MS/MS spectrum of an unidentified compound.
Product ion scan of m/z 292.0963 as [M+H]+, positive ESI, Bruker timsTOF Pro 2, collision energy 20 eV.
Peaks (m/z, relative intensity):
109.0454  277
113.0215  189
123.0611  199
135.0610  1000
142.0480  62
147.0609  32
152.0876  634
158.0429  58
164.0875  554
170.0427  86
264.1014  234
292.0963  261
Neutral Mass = 291.0882
Precursor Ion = C13H14F4NO2+
Fragments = 264.1014 C12H14F4NO+; 164.0875 C10H11FN+; 152.0876 C6H12F2NO+; 135.0610 C9H8F+; 113.0215 C3H4F3O+
Neutral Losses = CO (carbon monoxide) to 264.1014
Formula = C13H13F4NO2
Rdbe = 6
Groups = amide; benzene ring; trifluoromethyl; aryl fluoride
Smiles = O=C(COCC(F)(F)F)NC1CC1c1ccc(F)cc1
Name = N-[(1R,2S)-2-(4-fluorophenyl)cyclopropyl]-2-(2,2,2-trifluoroethoxy)acetamide
